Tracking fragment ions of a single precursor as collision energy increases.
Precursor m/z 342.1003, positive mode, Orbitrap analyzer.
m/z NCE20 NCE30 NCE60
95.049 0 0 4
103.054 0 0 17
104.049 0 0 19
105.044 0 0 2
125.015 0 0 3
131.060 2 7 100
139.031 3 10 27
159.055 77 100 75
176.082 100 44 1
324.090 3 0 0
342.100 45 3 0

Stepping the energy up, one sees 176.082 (C9H10N3O+) lose its lead to 131.060 (C8H7N2+).
Adduct: [M+H]+. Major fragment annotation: 176.082 C9H10N3O+; 159.055 C9H7N2O+; 139.031 C8H8Cl+; 131.060 C8H7N2+; 103.054 C8H7+. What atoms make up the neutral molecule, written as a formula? C18H16ClN3O2. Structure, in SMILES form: O=C(CCc1cccc(Cl)c1)NCc1nccnc1-c1ccco1.
